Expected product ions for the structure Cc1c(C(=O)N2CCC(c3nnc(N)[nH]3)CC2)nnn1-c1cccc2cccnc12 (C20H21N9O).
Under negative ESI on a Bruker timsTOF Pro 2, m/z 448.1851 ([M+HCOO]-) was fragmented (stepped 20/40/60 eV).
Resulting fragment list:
[109.0534] 63 C4H5N4-; [164.0897] 61; [164.0937] 176 C7H10N5-; [166.1090] 497 C7H12N5-; [302.1253] 82; [402.1588] 129; [402.1803] 999 C20H20N9O-; [403.1882] 39 C20H21N9O-
CCS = 278.9
